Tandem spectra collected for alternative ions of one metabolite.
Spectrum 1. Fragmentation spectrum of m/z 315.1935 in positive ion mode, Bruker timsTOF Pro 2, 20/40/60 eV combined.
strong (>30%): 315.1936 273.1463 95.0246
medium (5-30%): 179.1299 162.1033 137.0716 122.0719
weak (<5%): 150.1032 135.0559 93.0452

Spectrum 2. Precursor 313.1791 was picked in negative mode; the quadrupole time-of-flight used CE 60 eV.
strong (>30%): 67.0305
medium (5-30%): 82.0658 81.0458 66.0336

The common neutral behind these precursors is 314.1862 from 315.1935 as [M+H]+; 314.1864 from 313.1791 as [M-H]-.
- Formula: C16H22N6O
- Main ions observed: from the [M-H]- precursor, 67.0305 C3H3N2-
- SMILES: CC(C)n1nccc1C(=O)NCc1nnc(C2CC2)n1C1CC1
